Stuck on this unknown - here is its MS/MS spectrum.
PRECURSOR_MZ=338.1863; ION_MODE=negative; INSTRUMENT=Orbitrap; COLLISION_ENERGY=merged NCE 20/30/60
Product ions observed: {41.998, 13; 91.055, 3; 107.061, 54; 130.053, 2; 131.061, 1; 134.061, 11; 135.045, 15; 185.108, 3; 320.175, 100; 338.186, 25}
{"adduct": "[M-H]-", "formula": "C20H25N3O2", "smiles": "Cc1ccc(C(=O)NCCCCCC(=O)Nc2ccccc2N)cc1"}
